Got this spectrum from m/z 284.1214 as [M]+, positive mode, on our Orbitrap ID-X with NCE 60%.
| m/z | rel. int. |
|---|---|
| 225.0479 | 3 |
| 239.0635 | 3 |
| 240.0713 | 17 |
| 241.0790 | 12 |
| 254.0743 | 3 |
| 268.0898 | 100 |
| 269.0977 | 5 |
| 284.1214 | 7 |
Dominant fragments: 268.0898 C15H14N3S+, 241.0790 C14H13N2S+, 240.0713 C14H12N2S+
Predicted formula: C16H18N3S+
Predicted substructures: aniline nitrogen; benzene ring
What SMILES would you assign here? CN(C)c1ccc2nc3ccc(=[N+](C)C)cc-3sc2c1
What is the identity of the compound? 3-N,3-N,7-N,7-N-tetramethylphenothiazin-5-ium-3,7-diamine
